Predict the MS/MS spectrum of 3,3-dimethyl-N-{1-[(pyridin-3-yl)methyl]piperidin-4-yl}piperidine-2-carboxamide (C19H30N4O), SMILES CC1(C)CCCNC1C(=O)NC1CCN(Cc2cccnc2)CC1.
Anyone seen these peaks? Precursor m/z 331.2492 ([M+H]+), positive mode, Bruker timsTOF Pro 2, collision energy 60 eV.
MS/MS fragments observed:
82.065 (5), 84.081 (21), 92.050 (14), 94.065 (6), 95.086 (6), 96.081 (12), 97.089 (14), 112.112 (100), 175.122 (4)
